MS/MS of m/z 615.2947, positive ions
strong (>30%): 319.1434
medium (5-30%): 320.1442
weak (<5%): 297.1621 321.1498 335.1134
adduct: [2M+Na]+
formula: C18H20N2O2
precursor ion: C36H40N4NaO4+
instrument: Bruker timsTOF Pro 2
collision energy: 20 eV
ccs: 237.2
